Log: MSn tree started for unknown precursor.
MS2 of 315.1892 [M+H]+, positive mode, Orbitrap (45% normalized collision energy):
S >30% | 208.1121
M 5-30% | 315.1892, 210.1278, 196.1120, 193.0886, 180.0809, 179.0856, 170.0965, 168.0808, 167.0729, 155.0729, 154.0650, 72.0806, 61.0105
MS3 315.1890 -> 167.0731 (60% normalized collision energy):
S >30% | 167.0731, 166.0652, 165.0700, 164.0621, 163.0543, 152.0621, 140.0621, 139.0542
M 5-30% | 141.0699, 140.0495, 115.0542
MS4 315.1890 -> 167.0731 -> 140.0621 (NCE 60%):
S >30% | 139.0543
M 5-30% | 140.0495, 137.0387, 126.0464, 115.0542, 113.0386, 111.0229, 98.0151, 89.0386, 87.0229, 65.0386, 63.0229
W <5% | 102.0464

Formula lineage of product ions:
C19H27N2S+ -(C7H18NS)-> C12H9N+ -(CHN)-> C11H8+
Question: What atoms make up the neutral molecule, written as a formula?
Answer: C19H26N2S
Question: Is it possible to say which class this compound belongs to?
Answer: Quinolines and derivatives / Indoloquinolines
Question: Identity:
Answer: pergolide
Question: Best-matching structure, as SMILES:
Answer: c12c[nH]c3cccc(c13)C1CC(CSC)CN(CCC)C1C2
